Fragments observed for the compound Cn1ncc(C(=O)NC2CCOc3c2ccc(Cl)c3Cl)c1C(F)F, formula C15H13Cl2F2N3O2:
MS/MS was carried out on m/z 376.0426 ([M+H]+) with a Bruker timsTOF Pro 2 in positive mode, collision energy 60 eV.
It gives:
92.031 63
93.057 10
100.020 11
102.046 18
104.032 14
113.050 32 C5H6FN2+
129.044 10
134.041 12
135.035 12
137.016 100
159.035 21
165.011 53
Ion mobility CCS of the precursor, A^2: 189.5
